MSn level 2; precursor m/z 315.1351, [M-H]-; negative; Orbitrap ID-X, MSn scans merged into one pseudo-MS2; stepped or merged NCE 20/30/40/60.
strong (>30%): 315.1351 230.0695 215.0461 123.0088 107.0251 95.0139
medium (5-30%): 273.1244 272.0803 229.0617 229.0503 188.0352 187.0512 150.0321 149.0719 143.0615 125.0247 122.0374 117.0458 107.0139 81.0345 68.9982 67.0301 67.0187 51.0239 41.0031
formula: C17H20N2O4
smiles: COc1cc(C(=O)NN=Cc2ccc(C)o2)ccc1OC(C)C
